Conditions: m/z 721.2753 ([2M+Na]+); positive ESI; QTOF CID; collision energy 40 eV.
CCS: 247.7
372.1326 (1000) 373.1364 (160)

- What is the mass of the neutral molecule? 349.1426
- So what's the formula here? C20H19N3O3
- Major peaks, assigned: 372.1326 C20H19N3NaO3+
